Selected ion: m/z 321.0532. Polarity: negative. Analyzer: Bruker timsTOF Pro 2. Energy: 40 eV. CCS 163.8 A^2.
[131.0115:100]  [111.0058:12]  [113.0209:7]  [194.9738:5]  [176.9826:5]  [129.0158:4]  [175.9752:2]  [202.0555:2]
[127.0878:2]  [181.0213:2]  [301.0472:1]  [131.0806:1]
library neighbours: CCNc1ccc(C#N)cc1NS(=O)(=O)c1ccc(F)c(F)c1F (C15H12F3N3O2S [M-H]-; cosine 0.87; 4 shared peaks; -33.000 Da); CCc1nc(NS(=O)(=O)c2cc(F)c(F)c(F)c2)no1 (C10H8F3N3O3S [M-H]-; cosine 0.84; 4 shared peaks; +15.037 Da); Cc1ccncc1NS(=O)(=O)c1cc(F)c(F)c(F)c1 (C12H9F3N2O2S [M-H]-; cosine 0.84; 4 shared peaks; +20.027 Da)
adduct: [M-H]-
formula: C12H13F3N2O3S
fragments: 194.9738 C6H2F3O2S-, 176.9826 C6H3F2O2S-, 131.0115 C6H2F3-, 113.0209 C6H3F2-
smiles: CC1(C)CNC(=O)C1NS(=O)(=O)c1ccc(F)c(F)c1F
